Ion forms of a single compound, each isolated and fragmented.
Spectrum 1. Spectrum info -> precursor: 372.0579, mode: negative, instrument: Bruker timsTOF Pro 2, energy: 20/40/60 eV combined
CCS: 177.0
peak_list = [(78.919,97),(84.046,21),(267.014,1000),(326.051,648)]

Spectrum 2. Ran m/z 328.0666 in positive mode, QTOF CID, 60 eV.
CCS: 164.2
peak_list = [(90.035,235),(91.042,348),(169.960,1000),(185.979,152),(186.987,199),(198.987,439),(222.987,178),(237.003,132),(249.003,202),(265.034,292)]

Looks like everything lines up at 327.0597 from 372.0579 as [M+HCOO]-, 327.0593 from 328.0666 as [M+H]+ neutral.
{"formula": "C13H18BrN3O2", "fragments": "from the [M+HCOO]- precursor, 326.051 C13H17BrN3O2-, 267.014 C11H12BrN2O-, 78.919 Br-", "smiles": "Cc1cc(Br)cnc1N1CCCC(O)(CC(N)=O)C1"}
